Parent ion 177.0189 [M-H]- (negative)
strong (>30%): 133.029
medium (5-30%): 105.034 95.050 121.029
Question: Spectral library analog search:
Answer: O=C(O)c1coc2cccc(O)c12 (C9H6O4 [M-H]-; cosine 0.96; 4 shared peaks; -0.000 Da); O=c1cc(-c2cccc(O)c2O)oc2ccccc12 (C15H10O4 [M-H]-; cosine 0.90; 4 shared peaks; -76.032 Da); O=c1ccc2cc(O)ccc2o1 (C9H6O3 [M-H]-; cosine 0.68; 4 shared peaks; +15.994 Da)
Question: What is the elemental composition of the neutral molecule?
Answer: C9H6O4
Question: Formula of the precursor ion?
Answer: C9H5O4-
Question: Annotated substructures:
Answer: carboxylic acid, phenol, benzene ring, furan
Question: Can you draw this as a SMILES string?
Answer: O=C(O)c1cc(O)c2ccoc2c1
Question: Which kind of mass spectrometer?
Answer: Orbitrap ID-X
Question: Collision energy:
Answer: 30% (normalized)
